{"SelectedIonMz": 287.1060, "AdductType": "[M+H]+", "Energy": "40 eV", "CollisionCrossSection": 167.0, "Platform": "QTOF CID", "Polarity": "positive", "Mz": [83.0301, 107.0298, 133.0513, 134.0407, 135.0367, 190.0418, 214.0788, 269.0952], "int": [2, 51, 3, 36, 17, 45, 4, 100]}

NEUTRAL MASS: 286.0978
FORMULA: C13H11FN6O
RDBE: 11
SMILES: Cn1ccc(NC(=O)c2cnn(-c3ccc(F)cc3)n2)n1
